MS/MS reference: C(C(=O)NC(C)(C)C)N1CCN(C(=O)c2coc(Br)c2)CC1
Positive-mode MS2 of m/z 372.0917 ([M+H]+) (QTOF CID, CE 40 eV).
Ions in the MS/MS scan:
<peaks>
98.0841	33
99.0915	72
162.0562	42
172.9238	1000
215.9662	573
241.9819	316
271.0081	960
</peaks>
CCS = 190.8
